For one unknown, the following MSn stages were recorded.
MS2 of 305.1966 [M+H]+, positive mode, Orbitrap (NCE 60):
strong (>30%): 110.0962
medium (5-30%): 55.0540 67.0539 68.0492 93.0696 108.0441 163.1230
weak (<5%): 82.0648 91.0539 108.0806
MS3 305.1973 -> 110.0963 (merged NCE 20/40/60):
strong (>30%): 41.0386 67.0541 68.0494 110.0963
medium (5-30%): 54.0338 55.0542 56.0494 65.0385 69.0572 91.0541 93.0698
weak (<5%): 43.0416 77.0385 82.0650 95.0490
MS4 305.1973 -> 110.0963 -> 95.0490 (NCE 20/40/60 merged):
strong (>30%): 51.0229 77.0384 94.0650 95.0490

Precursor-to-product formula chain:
C16H25N4O2+ -(C9H13N3O2)-> C7H12N+
1. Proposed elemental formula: C16H24N4O2
2. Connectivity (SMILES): COCc1cn(C2CC3CCC(C2)N3C(=O)C2CCC2)nn1
